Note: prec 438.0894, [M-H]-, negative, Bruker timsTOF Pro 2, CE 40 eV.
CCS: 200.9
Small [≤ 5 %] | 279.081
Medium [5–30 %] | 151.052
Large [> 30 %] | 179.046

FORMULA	C19H22ClN3O5S
FRAGMENTS	179.046 C8H7N2O3-, 151.052 C7H7N2O2-
SMILES	O=C(CNC(=O)c1cc(S(=O)(=O)N2CCCCC2)ccc1Cl)NCc1ccco1
